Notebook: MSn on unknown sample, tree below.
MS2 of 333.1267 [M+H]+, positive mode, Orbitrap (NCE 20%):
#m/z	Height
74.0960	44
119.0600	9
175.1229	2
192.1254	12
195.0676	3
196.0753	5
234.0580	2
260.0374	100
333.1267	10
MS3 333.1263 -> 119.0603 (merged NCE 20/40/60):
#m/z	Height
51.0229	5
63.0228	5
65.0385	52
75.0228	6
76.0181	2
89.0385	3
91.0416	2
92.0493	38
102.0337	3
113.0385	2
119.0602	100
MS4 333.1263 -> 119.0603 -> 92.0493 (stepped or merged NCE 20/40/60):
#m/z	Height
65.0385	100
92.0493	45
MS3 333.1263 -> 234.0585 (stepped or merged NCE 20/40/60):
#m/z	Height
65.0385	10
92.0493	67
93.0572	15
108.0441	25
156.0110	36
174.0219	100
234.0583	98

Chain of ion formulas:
C17H21N2O3S+ -(C10H14O3S)-> C7H7N2+ -(CHN)-> C6H6N+
C17H21N2O3S+ -(C5H9NO)-> C12H12NO2S+
- Identify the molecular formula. C17H20N2O3S
- Molecular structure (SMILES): CCC(C)NC(=O)c1ccccc1NS(=O)(=O)c1ccccc1
